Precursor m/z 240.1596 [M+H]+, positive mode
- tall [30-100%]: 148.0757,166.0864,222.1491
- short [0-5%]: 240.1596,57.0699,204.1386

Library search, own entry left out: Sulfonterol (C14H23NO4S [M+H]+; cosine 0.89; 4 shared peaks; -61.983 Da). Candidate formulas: C13H21NO3 (+0.8 ppm), C11H23F2NS (+1.7 ppm), C6H21N7OS (-2.1 ppm), C10H22FNO4 (-4.0 ppm), C8H22ClN5O (+4.3 ppm). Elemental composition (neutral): C13H21NO3. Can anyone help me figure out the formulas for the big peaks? 222.1491 C13H20NO2+, 166.0864 C9H12NO2+, 148.0757 C9H10NO+, 57.0699 C4H9+. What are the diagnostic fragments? 57.0699 = butyl cation. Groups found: phenol; alcohol; secondary amine; benzene ring. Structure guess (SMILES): CC(C)(C)NCC(O)c1ccc(O)c(CO)c1. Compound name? Salbutamol. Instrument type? Orbitrap ID-X. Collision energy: NCE 20.
